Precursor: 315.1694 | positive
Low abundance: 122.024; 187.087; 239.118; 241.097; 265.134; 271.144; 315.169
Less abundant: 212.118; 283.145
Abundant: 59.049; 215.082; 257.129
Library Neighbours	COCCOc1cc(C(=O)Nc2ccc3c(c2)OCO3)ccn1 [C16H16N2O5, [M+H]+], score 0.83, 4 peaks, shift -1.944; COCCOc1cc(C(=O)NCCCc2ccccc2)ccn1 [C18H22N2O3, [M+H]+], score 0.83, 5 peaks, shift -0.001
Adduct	[M+H]+
Formula	C18H22N2O3
Fragments	257.129 C15H17N2O2+, 215.082 C12H11N2O2+, 59.049 C3H7O+
Rdbe	9
Smiles	COCCOc1cc(C(=O)Nc2ccccc2C(C)C)ccn1
Instrument	Orbitrap ID-X
Collision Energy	30% (normalized)
